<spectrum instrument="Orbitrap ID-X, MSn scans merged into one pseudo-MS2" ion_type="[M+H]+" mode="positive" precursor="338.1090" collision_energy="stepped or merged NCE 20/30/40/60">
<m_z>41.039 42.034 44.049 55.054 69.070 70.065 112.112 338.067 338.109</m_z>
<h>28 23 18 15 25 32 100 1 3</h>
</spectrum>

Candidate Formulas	C16H20ClN3OS (+0.5 ppm), C9H20FNO11 (-0.9 ppm), C9H11F4N9O (-1.6 ppm); 36 CHNOPSFCl formulas within 5 ppm
Formula	C16H20ClN3OS
Precursor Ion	C16H21ClN3OS+
Smiles	CC1CCN(Cc2nnc(SCc3ccc(Cl)cc3)o2)CC1
